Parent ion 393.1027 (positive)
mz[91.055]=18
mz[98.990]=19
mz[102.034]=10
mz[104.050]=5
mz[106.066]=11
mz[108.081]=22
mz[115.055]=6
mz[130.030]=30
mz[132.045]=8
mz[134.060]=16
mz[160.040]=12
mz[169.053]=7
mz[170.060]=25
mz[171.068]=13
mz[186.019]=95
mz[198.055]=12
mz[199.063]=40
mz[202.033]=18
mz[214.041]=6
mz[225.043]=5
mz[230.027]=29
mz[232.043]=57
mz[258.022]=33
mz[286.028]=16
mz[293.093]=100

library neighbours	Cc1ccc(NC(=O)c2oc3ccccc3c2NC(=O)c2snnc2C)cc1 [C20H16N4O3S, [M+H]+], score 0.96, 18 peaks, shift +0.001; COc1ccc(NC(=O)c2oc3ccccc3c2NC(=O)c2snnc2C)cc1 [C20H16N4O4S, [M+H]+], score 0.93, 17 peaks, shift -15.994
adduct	[M+H]+
formula	C20H16N4O3S
fragments	293.093 C17H13N2O3+; 286.028 C13H8N3O3S+; 186.019 C10H4NO3+; 160.040 C9H6NO2+; 134.060 C8H8NO+; 130.030 C8H4NO+; 108.081 C7H10N+; 91.055 C7H7+
groups	amide; benzene ring; furan
smiles	Cc1cccc(NC(=O)c2oc3ccccc3c2NC(=O)c2snnc2C)c1
instrument	Bruker timsTOF Pro 2
collision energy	20/40/60 eV combined
